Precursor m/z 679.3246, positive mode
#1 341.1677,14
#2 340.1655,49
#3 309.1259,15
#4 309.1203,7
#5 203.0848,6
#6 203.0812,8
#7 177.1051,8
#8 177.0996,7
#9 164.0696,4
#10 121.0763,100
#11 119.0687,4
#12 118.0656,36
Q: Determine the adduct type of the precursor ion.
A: [2M+H]+
Q: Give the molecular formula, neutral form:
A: C19H21N3O3
Q: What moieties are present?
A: amide, lactam, benzene ring, pyridine
Q: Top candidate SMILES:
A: CCOc1cccc(NC(=O)C2CC(=O)N(C)C2c2cccnc2)c1
Q: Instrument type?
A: Bruker timsTOF Pro 2
Q: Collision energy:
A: 60 eV
Q: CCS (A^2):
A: 249.2
